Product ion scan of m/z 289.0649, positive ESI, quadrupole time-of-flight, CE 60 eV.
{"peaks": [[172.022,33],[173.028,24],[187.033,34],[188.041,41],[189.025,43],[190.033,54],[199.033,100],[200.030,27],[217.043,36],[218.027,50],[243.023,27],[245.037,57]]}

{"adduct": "[M+H]+", "formula": "C14H12N2O3S", "smiles": "COc1cc2nc(C=Cc3cocn3)sc2cc1OC"}
